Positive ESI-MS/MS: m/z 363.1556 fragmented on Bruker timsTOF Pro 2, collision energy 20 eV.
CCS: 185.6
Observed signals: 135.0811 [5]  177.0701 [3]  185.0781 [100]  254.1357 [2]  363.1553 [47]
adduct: [M+H]+
formula: C16H24F2N2O3S
smiles: CCNS(=O)(=O)C1CCN(Cc2cc(C)c(OC(F)F)c(C)c2)C1
